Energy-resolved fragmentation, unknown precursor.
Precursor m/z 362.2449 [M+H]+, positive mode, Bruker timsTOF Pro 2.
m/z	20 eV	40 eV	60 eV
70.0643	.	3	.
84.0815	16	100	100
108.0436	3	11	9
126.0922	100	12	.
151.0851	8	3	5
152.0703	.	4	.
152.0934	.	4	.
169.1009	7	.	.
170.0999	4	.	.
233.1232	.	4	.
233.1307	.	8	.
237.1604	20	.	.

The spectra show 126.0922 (C7H12NO+) as the strongest signal at low energy, with 84.0815 (C5H10N+) taking its place at high energy.
- Key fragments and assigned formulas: 237.1604 C13H21N2O2+; 126.0922 C7H12NO+; 108.0436 C6H6NO+; 84.0815 C5H10N+
- Empirical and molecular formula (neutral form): C20H31N3O3
- Enter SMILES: CC(=O)N1CCCCC1c1ccc(C(=O)NCCOC2CCCC2)n1C
- What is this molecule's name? 5-(1-acetylpiperidin-2-yl)-N-[2-(cyclopentyloxy)ethyl]-1-methyl-1H-pyrrole-2-carboxamide
